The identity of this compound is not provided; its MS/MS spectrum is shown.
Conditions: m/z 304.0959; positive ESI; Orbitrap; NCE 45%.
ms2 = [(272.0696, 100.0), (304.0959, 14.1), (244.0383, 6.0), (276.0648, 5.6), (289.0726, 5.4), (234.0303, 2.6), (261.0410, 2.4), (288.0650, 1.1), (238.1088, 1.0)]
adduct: [M+H]+
neutral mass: 303.0887
precursor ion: C14H15ClN5O+
neutral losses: CH3 (a methyl radical) to 289.0726; C2H4 (ethylene) to 276.0648; CH4O (methanol) to 272.0696
formula: C14H14ClN5O
rdbe: 10
smiles: CCn1cnc2c(Nc3cc(Cl)ccc3OC)ncnc21
